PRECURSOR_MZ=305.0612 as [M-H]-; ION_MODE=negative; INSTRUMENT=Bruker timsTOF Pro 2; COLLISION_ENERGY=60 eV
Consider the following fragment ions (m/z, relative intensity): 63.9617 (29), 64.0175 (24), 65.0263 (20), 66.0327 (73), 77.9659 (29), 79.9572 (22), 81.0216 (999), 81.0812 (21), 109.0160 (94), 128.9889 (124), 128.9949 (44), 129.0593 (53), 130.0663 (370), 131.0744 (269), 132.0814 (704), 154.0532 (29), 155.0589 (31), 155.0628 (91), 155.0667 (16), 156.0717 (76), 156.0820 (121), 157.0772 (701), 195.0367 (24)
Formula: C14H14N2O4S
Smiles: O=C(O)c1cc(S(=O)(=O)Nc2ccc3c(c2)CCC3)c[nH]1
